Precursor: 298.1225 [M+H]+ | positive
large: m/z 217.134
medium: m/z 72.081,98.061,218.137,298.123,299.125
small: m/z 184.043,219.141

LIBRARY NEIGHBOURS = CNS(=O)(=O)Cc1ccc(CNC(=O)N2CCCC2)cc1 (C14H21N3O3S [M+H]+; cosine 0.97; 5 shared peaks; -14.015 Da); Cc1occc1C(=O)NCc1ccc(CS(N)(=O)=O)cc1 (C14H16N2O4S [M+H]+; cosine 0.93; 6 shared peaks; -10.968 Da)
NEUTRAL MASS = 297.1147
FORMULA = C13H19N3O3S
FRAGMENTS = 217.134 C13H17N2O+; 184.043 C8H10NO2S+; 98.061 C5H8NO+; 72.081 C4H10N+
SMILES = NS(=O)(=O)Cc1ccc(CNC(=O)N2CCCC2)cc1
INSTRUMENT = Bruker timsTOF Pro 2
COLLISION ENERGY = 20 eV
CCS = 170.7
